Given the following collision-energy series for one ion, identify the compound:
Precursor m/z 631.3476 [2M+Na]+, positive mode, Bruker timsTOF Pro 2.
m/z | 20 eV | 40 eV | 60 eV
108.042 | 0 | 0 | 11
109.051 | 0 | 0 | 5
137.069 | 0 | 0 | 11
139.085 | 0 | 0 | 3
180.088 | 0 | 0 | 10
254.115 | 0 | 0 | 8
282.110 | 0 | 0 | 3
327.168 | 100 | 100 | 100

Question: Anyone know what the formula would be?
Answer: C17H24N2O3
Question: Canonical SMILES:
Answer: N(C(=O)COc1cccc2c1CCCC2)C(C)C(=O)N(C)C
Question: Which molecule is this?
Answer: N,N-dimethyl-2-[2-(5,6,7,8-tetrahydronaphthalen-1-yloxy)acetamido]propanamide
